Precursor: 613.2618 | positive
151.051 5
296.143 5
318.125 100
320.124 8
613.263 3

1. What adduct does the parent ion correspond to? [2M+Na]+
2. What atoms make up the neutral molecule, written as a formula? C14H21N3O2S
3. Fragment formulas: 318.125 C14H21N3NaO2S+; 151.051 C7H7N2O2+
4. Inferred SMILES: CCSC1CCCC1NC(=O)c1cnn2c1OCCC2
5. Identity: N-[2-(ethylsulfanyl)cyclopentyl]-5H,6H,7H-pyrazolo[3,2-b][1,3]oxazine-3-carboxamide
6. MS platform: Bruker timsTOF Pro 2
7. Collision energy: 20/40/60 eV combined
8. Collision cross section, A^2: 250.0
